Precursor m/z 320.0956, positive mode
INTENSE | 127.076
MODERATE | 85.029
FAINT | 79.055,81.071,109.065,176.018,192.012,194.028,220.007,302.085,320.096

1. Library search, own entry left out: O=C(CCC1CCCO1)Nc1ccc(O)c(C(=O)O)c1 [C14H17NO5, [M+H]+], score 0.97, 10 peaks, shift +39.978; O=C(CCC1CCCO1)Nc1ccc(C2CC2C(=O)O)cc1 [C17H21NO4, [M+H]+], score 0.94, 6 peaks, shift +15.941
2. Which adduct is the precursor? [M+H]+
3. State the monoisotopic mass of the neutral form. 319.0878
4. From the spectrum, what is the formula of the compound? C16H17NO4S
5. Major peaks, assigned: 176.018 C9H6NOS+; 127.076 C7H11O2+; 85.029 C4H5O2+; 81.071 C6H9+
6. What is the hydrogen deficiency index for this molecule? 9
7. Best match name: 5-[3-(oxolan-2-yl)propanamido]-1-benzothiophene-2-carboxylic acid
8. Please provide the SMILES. c1cc(NC(=O)CCC2CCCO2)cc2cc(C(=O)O)sc12
9. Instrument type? Bruker timsTOF Pro 2
10. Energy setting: 20 eV
11. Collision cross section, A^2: 179.9
